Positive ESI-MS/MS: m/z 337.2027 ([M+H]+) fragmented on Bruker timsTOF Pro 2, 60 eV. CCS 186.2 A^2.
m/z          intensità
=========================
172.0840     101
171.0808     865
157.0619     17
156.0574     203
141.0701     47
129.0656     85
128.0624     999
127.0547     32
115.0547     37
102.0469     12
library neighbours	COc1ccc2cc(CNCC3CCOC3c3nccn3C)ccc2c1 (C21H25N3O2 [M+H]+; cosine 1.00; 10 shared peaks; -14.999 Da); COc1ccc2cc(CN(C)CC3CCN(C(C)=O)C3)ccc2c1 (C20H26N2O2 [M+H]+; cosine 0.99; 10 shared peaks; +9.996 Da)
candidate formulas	C20H24N4O (+1.2 ppm), C20H32S2 (+2.6 ppm), C18H29N2O2P (-3.7 ppm), C15H24F4N4 (+5.1 ppm), C14H26F2N4O3 (-5.6 ppm); 27 CHNOPSFCl formulas within 10 ppm
formula	C20H24N4O
rdbe	11
smiles	COc1ccc2cc(CN3CCC(c4nncn4C)CC3)ccc2c1
